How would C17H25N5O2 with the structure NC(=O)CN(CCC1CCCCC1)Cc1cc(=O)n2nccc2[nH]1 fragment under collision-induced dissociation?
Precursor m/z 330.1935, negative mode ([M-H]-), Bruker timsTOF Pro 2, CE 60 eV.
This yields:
intense (above 30% of base peak): 118.030 147.044
moderate (5-30%): 92.051 105.034 106.041 [C5H4N3-] 119.048 133.028 134.036 [C6H4N3O-] 159.032 [C7H3N4O-] 173.047 [C8H5N4O-] 175.063 [C8H7N4O-] 271.158 [C15H19N4O-]
